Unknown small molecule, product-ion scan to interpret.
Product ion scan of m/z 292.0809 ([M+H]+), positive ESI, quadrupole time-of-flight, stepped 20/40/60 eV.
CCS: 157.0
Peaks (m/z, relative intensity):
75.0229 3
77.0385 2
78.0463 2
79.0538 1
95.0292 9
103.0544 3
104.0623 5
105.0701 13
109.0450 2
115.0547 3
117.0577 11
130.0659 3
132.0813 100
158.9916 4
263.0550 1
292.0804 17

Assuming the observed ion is [M+H]+, M is 292.0809 - 1.0073 = 291.0736 Da.
Elemental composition C15H14FNO2S (+2.4 ppm, RDBE 9), picked from 41 formulas within 10 ppm.
Peak-by-peak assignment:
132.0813 C9H10N+, loss of C6H5FO2S
117.0577 C8H7N+, loss of C7H8FO2S
105.0701 C8H9+, loss of C7H6FNO2S
104.0623 C8H8+, loss of C7H7FNO2S
95.0292 C6H4F+, loss of C9H11NO2S
Compound: O=S(=O)(c1ccccc1F)N1CCc2ccccc2C1; Formula: C15H14FNO2S
